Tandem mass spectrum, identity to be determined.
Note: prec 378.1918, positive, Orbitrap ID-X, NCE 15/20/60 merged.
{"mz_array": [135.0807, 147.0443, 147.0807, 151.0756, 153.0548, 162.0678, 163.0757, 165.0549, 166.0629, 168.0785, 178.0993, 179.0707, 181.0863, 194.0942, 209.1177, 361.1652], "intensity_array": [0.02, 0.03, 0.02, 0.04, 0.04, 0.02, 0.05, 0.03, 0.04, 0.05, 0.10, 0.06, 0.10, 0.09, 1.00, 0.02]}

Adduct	[M+NH4]+
Formula	C20H24O6
Class	Benzene and substituted derivatives / Phenylpropanes
Smiles	COc1cc(C=O)ccc1OC(C)Cc1cc(OC)c(OC)c(OC)c1
